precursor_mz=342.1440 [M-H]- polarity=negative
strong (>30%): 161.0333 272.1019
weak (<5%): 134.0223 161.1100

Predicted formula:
C16H20F3N3O2
Top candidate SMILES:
CCCC(=O)N1CCCCC1C(=O)Nc1cc(C(F)(F)F)ccn1
Substance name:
1-butanoyl-N-[4-(trifluoromethyl)pyridin-2-yl]piperidine-2-carboxamide
Instrument:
Bruker timsTOF Pro 2
Collision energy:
40 eV
CCS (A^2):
180.7
